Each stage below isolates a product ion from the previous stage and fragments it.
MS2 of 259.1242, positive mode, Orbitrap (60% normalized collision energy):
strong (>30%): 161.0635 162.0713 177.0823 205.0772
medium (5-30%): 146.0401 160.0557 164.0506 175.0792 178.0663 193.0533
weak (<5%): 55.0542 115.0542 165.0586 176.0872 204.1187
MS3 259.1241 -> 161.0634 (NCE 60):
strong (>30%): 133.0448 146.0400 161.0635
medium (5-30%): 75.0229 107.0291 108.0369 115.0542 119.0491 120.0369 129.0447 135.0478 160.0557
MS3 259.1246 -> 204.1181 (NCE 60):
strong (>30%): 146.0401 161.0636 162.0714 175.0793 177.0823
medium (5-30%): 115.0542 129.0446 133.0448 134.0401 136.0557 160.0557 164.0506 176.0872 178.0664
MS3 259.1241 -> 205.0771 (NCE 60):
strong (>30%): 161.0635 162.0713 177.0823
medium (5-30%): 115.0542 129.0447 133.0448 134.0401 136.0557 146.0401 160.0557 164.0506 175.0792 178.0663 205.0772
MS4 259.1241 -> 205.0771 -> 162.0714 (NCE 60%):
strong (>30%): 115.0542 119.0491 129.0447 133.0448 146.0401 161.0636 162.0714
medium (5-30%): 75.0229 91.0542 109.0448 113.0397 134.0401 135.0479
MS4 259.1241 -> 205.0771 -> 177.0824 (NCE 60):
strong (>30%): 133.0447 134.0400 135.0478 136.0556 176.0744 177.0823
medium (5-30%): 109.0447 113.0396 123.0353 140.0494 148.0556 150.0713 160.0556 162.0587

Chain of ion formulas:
C15H16FN2O+ -(C5H8NO)-> C10H8FN+
C15H16FN2O+ -(C2HNO)-> C13H15FN+
C15H16FN2O+ -(C4H6)-> C11H10FN2O+ -(CHNO)-> C10H9FN+
C15H16FN2O+ -(C4H6)-> C11H10FN2O+ -(CO)-> C10H10FN2+
In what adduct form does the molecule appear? [M+H]+. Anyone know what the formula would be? C15H15FN2O. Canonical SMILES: c12cc(F)ccc1c(C(=O)NCC1CC1)cc(C)n2.
